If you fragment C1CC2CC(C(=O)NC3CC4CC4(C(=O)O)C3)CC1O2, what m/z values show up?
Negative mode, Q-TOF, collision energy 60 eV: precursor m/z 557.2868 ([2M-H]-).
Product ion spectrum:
m/z;Abund
140.072;33
154.085;4
234.151;3
278.140;100
Ion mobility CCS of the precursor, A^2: 233.3
